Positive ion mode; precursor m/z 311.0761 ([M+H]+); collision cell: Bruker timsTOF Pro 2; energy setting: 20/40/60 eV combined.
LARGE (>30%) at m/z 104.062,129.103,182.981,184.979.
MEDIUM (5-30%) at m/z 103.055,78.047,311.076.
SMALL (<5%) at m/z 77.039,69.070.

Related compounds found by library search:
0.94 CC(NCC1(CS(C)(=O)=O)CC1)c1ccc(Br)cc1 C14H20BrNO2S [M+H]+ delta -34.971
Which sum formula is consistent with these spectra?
C14H19BrN2O
Annotated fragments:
182.981 C8H8Br+, 129.103 C6H13N2O+, 104.062 C8H8+, 103.055 C8H7+, 78.047 C6H6+
Marker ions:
77.039 = phenyl
Canonical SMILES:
CC(NC(=O)NC1CCCC1)c1ccc(Br)cc1
Identity:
1-[1-(4-bromophenyl)ethyl]-3-cyclopentylurea
